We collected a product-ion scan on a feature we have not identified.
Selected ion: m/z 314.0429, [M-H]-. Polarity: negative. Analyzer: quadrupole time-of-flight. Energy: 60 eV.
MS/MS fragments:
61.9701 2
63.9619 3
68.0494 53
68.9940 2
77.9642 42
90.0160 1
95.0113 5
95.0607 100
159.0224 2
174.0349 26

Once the [M-H]- adduct is accounted for, M = 314.0429 + 1.0073 = 315.0502 Da.
Formula: C9H12F3N3O4S, +0.4 ppm, RDBE 4 (one of 73 candidates at 10 ppm).
Fragment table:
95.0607 C5H7N2-, loss of C4H4F3NO4S
95.0113 C3H2F3-, loss of C6H9N3O4S
77.9642 NO2S-, loss of C9H11F3N2O2
Formula C9H12F3N3O4S - structure Cc1cnn(C)c1S(=O)(=O)NC(CC(F)(F)F)C(=O)O.
